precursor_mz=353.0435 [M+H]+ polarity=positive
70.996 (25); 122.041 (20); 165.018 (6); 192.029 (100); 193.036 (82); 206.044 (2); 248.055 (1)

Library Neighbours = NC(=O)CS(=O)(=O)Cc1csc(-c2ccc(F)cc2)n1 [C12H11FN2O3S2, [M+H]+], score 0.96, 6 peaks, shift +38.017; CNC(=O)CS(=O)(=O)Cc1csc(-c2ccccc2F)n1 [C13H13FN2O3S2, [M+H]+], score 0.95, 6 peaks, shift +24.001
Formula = C15H13FN2O3S2
Smiles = Cc1cc(CS(=O)(=O)Cc2csc(-c3ccc(F)cc3)n2)on1
Instrument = Bruker timsTOF Pro 2
Collision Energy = 40 eV
Ccs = 171.0
